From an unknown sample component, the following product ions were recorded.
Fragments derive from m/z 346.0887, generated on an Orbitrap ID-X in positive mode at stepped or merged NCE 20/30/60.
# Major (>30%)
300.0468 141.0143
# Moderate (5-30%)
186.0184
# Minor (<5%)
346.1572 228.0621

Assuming [M+H]+, what neutral mass results? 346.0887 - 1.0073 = 345.0814 Da.
Candidates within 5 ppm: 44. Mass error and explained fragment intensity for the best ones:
C9H15F3N5O4P +0.1 ppm, 100%
C18H13F2NO4 +0.5 ppm, 100%
C8H11F4N7O4 +1.6 ppm, 100%
Tied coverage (C18H13F2NO4 / C8H11F4N7O4). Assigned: C18H13F2NO4 | +0.5 ppm | RDBE 12
What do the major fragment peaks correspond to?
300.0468 C16H8F2NO3+, loss of ethanol (C2H6O)
186.0184 C10H4NO3+, loss of C8H10F2O
141.0143 C7H3F2O+, loss of C11H11NO3
Possible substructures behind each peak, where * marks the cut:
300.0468 *C(=O)c1oc2ccccc2c1NC(=O)c1c(F)cccc1F
186.0184 *C(=O)Nc1c(C(*)=O)oc2ccccc12
141.0143 *C(=O)c1c(F)cccc1F
The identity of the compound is c12ccccc1oc(C(=O)OCC)c2NC(=O)c1c(F)cccc1F, formula C18H13F2NO4.
